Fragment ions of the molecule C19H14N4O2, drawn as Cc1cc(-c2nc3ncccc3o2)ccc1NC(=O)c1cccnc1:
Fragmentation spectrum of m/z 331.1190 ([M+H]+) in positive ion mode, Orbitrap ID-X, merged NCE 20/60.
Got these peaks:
78.034 / 12.0 C5H4N+
80.049 / 5.8 C5H6N+
96.044 / 5.6
106.028 / 24.3 C6H4NO+
112.039 / 10.9
115.054 / 2.4
143.049 / 2.1
159.044 / 7.8
161.060 / 6.4
171.081 / 2.3
187.075 / 5.0
189.091 / 2.2
209.071 / 3.1 C13H9N2O+
220.087 / 7.0
225.090 / 6.4
235.042 / 12.5
238.098 / 9.1
252.077 / 7.7 C14H10N3O2+
331.119 / 100.0 C19H15N4O2+
